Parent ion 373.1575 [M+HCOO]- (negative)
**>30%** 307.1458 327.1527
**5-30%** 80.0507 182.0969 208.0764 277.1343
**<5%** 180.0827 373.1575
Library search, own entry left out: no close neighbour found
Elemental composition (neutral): C19H21FN2O2
Anyone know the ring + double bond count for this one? 10
What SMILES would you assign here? O=C(NC1CC1c1ccc2ccccc2c1)N1CCC(F)(CO)C1
MS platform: Bruker timsTOF Pro 2
Collision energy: stepped 20/40/60 eV
Collision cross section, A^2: 195.4
